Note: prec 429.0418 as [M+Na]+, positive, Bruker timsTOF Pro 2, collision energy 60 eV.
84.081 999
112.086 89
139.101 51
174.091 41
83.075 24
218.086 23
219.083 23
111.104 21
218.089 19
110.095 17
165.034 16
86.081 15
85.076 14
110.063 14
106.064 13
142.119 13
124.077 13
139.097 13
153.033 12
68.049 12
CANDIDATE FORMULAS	C9H20Cl2N8O2S2 (-0.5 ppm), C16H20Cl2N2O4S (+1.2 ppm), C9H19ClF3N2O8P (+1.5 ppm), C20H17ClFO4P (-2.8 ppm); 274 CHNOPSFCl formulas within 10 ppm
FORMULA	C16H20Cl2N2O4S
PRECURSOR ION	C16H20Cl2N2NaO4S+
DIAGNOSTIC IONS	84.081 = tetrahydropyridinium (piperidine type)
SMILES	CC(C(=O)N1CCCCC1C(=O)Nc1ccc(Cl)c(Cl)c1)S(C)(=O)=O
